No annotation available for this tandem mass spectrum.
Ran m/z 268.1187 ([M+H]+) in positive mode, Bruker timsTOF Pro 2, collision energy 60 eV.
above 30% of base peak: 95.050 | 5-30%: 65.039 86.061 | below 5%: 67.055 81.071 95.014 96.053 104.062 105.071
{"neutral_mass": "267.1107", "precursor_ion": "C13H18NO5+", "fragments": "95.050 C6H7O+, 86.061 C4H8NO+, 67.055 C5H7+, 65.039 C5H5+", "formula": "C13H17NO5", "rdbe": "6", "groups": "carboxylic acid; amide; morpholine; furan", "smiles": "Cc1ccc(CCC(=O)N2CCOC(C(=O)O)C2)o1"}
